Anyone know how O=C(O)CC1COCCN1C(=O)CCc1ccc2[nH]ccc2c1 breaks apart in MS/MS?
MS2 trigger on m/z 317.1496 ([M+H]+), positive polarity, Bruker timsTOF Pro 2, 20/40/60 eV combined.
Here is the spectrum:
> 30 % at m/z 130.066 146.082.
5–30 % at m/z 86.060 172.076 317.150.
≤ 5 % at m/z 103.054 144.081 299.140.
CCS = 173.5
